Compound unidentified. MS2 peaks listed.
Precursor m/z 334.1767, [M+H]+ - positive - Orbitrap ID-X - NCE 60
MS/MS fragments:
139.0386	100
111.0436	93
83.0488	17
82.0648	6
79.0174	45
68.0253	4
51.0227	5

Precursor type [M+H]+; M(neutral) = 334.1767 - 1.0073 = 333.1694 Da.
Considering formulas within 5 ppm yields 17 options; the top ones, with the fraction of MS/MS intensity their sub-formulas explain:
C17H23N3O4 +1.7 ppm, 100%
C14H24FN3O5 -1.7 ppm, 100%
C15H28NO5P -3.3 ppm, 100%
C12H24ClN7O2 +4.3 ppm, 100%
C11H24N7O3P +4.8 ppm, 100%
Tied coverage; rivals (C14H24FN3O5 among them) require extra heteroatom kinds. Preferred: C17H23N3O4, +1.7 ppm, RDBE 8.
Going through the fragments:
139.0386 C7H7O3+, loss of C10H17N3O
111.0436 C6H7O2+, loss of C11H17N3O2
83.0488 C5H7O+, loss of C12H17N3O3
82.0648 C5H8N+, loss of C12H16N2O4
79.0174 C5H3O+, loss of C12H21N3O3
51.0227 C4H3+, loss of C13H21N3O4
Fragment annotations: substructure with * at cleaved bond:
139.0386 *Cc1ccc(C(=O)OC)o1
111.0436 *Cc1ccc(C(*)=O)o1
83.0488 *Cc1ccc(*)o1
82.0648 *C1CCN(*)CC1
Solution: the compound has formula C17H23N3O4 and SMILES COC(=O)c1ccc(CN2CCC(c3nnc(C(C)C)o3)CC2)o1.
